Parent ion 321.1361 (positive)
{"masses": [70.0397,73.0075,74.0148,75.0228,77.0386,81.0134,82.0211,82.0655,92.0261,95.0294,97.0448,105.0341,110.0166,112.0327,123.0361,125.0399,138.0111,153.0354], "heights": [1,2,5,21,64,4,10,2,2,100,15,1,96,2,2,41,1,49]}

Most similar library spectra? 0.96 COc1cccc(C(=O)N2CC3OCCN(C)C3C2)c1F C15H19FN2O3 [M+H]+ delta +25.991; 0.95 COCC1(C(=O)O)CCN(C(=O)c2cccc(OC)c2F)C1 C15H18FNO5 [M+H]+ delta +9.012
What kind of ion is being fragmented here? [M+H]+
Which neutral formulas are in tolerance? C15H17FN4O3 (+1.1 ppm), C9H23Cl2FN6O (-1.9 ppm), C11H23ClF2N2O4 (-8.2 ppm); 50 CHNOPSFCl formulas within 10 ppm
Identify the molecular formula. C15H17FN4O3
Annotate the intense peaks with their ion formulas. 153.0354 C8H6FO2+; 95.0294 C6H4F+; 77.0386 C6H5+
Indicative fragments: 77.0386 = phenyl
Structure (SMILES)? COc1cccc(C(=O)N2CCC(O)(Cn3ccnn3)C2)c1F
Instrument: Bruker timsTOF Pro 2
Energy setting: 60 eV
Collision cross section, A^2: 171.9
